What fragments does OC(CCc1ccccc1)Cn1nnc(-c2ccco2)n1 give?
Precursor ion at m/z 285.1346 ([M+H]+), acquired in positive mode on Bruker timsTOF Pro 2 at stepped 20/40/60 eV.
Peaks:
{"peaks": [[285.1355,32,"C15H17N4O2+"],[242.1181,5],[149.0972,2,"C10H13O+"],[137.0464,100,"C5H5N4O+"],[131.0861,62,"C10H11+"],[129.0711,7,"C10H9+"],[128.0627,3],[116.0627,8,"C9H8+"],[115.0548,5,"C9H7+"],[105.0703,3,"C8H9+"],[95.0137,4],[94.0294,77],[91.0551,83,"C7H7+"],[82.0296,3]]}
Collision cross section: 164.6
